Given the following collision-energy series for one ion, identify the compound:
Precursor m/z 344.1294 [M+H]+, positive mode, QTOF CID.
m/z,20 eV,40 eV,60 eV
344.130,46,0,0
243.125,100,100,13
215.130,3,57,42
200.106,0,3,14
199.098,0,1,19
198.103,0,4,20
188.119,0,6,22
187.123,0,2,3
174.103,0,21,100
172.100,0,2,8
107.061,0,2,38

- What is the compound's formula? C15H17N7OS
- Identify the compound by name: 2-[1-(4,6-dimethylpyrimidin-2-yl)-3,5-dimethyl-1H-pyrazol-4-yl]-N-(1,3,4-thiadiazol-2-yl)acetamide
- Structure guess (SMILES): Cc1cc(C)nc(-n2nc(C)c(CC(=O)Nc3nncs3)c2C)n1
